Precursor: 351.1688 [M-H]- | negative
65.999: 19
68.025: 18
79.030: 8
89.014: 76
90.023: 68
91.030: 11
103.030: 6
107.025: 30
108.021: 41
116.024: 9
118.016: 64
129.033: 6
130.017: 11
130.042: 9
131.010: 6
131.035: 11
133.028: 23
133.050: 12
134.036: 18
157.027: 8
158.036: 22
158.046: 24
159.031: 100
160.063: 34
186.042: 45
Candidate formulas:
C17H20N8O (+0.2 ppm), C9H21F5N8O (+0.6 ppm), C15H28O9 (+7.8 ppm); 45 CHNOPSFCl formulas within 10 ppm
Which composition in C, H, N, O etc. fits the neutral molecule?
C17H20N8O
Assigned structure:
Cn1cc(CC2CCN(C(=O)Nc3ccc(-n4nccn4)nc3)C2)cn1
Instrument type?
Bruker timsTOF Pro 2
Which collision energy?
60 eV
Collision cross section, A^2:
188.0
